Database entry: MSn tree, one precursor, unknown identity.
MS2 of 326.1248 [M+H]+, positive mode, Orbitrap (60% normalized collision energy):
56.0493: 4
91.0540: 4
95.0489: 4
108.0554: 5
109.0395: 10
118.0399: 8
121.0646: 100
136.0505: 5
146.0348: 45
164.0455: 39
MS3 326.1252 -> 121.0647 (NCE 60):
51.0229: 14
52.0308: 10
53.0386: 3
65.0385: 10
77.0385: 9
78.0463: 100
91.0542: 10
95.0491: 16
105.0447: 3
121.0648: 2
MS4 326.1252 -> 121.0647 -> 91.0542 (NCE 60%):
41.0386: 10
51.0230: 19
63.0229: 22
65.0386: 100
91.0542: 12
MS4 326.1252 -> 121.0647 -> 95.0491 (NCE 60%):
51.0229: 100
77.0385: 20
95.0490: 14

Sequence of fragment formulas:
C16H16N5O3+ -(C8H7N5O2)-> C8H9O+ -(CH2O)-> C7H7+
C16H16N5O3+ -(C8H7N5O2)-> C8H9O+ -(C2H2)-> C6H7O+
- Anyone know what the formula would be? C16H15N5O3
- Canonical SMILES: COc1ccc(CNC(=O)c2ccnc3c(C(N)=O)cnn23)cc1
